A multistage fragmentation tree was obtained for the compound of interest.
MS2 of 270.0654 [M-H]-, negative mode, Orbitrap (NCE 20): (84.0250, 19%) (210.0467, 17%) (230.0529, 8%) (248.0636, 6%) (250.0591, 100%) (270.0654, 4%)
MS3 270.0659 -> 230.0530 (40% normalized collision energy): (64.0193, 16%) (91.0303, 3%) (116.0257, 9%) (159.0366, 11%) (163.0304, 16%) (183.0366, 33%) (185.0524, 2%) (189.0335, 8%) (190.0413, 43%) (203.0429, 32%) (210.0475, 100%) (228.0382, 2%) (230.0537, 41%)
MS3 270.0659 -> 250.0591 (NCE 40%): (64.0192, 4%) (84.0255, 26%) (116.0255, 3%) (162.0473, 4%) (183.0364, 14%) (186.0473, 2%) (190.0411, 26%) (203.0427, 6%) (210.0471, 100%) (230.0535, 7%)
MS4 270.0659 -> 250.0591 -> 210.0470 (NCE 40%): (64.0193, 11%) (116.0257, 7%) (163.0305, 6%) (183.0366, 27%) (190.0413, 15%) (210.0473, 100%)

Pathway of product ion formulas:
C12H8F4N3- -(F2H2)-> C12H6F2N3-
C12H8F4N3- -(FH)-> C12H7F3N3- -(F2H2)-> C12H5FN3-
{"formula": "C12H9F4N3", "smiles": "Fc1ccc2ncnc(NC3CC3C(F)(F)F)c2c1"}
